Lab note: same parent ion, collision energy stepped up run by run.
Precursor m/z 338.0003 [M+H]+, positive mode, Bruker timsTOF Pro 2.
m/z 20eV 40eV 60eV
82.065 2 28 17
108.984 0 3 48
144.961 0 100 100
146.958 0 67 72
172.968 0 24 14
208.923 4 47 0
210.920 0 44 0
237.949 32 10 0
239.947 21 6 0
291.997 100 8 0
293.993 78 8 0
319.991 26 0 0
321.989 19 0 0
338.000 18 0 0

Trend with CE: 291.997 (C11H12Cl2NO2S+) dominant early, 144.961 (C6H3Cl2+) dominant late.
What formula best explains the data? C12H13Cl2NO4S. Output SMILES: Clc1cc(Cl)cc(S(=O)(=O)N2CCC(C(=O)O)CC2)c1. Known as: 1-(3,5-dichlorobenzenesulfonyl)piperidine-4-carboxylic acid.
